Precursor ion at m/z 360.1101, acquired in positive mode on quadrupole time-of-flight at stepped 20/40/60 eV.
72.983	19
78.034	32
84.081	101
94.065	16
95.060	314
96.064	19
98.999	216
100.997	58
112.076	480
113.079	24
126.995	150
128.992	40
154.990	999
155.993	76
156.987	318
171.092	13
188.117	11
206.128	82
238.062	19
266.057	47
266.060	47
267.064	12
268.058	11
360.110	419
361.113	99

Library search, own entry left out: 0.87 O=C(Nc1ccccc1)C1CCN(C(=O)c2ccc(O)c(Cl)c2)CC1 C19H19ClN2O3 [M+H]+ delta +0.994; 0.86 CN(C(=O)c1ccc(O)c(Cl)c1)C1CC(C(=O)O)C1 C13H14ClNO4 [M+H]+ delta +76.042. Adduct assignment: [M+H]+. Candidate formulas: C18H18ClN3O3 (-2.4 ppm), C12H24ClFN3O2PS (+8.0 ppm), C11H20F2N3O6P (-8.2 ppm), C24H13N3O (-8.5 ppm); 90 CHNOPSFCl formulas within 10 ppm. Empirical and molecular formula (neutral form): C18H18ClN3O3. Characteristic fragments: 84.081 = tetrahydropyridinium (piperidine type). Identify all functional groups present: amide, phenol, benzene ring, pyridine, piperidine, aryl chloride. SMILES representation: O=C(Nc1ccccn1)C1CCN(C(=O)c2ccc(O)c(Cl)c2)CC1.
